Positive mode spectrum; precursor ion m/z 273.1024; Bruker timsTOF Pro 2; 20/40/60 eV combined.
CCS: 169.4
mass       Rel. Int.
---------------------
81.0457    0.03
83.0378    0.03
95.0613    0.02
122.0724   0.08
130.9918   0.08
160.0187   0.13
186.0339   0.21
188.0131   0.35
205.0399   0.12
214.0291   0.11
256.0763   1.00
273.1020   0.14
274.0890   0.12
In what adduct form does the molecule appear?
[M+H]+
Candidate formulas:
C10H16N4O3S (+3.0 ppm), C17H17ClO (-6.1 ppm), C7H14F2N4O5 (+7.0 ppm), C10H16F4N2S (-7.0 ppm); 32 CHNOPSFCl formulas within 10 ppm
Based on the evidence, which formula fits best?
C10H16N4O3S
Identify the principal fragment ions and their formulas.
256.0763 C10H14N3O3S+; 214.0291 C7H8N3O3S+; 205.0399 C5H9N4O3S+; 188.0131 C5H6N3O3S+; 186.0339 C6H8N3O2S+; 160.0187 C4H6N3O2S+; 130.9918 C3H3N2O2S+; 122.0724 C6H8N3+
Annotation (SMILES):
CC1CC(NC(=O)Cn2cc(S(N)(=O)=O)cn2)C1
